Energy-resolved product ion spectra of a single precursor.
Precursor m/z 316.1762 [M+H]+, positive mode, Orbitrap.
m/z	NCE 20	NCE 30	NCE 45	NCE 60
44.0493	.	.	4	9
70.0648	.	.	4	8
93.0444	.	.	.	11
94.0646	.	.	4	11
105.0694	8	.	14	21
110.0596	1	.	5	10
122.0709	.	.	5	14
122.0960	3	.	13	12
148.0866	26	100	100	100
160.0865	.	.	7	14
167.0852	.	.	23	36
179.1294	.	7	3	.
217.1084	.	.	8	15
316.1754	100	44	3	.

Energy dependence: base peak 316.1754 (C16H22N5O2+) at low CE -> 148.0866 (C8H10N3+) at high CE.
{"fragments": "217.1084 C11H13N4O+; 160.0865 C9H10N3+; 148.0866 C8H10N3+; 122.0709 C6H8N3+; 94.0646 C6H8N+; 93.0444 C5H5N2+", "formula": "C16H21N5O2", "smiles": "Cc1ccc(N2CC(N(C)C(=O)Cc3c(C)noc3C)C2)nn1"}
